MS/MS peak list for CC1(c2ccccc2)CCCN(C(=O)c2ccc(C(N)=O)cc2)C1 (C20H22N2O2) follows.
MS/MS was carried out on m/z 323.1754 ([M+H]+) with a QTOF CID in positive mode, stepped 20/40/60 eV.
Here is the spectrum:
**> 30 %** 148.040 [C8H6NO2+]; 323.176 [C20H23N2O2+]; 103.018 [C7H3O+]
**5–30 %** 91.055 [C7H7+]; 120.045 [C7H6NO+]; 75.023 [C6H3+]; 117.070 [C9H9+]; 105.070 [C8H9+]
**≤ 5 %** 115.055 [C9H7+]; 165.066 [C8H9N2O2+]
CCS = 180.7
